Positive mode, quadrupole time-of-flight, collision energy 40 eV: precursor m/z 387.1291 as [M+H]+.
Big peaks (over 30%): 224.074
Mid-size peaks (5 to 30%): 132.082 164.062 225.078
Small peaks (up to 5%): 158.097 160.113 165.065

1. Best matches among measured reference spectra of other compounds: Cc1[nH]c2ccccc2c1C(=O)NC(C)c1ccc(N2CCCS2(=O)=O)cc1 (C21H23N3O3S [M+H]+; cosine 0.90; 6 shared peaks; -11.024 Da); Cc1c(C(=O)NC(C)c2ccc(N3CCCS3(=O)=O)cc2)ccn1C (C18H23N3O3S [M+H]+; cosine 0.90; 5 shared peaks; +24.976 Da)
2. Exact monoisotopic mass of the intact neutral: 386.1213
3. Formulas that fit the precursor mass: C12H24F5N2O2PS (+0.5 ppm), C19H19FN4O2S (+1.4 ppm), C11H15FN10O5 (+1.9 ppm), C11H23FN6O4S2 (+3.1 ppm), C16H17F3N4O4 (+4.2 ppm); 143 CHNOPSFCl formulas within 10 ppm
4. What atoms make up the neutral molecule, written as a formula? C19H19FN4O2S
5. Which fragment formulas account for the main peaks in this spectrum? 224.074 C11H14NO2S+; 164.062 C8H7FN3+
6. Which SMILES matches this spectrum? CC(Nc1ncnc2c(F)cccc12)c1ccc(N2CCCS2(=O)=O)cc1
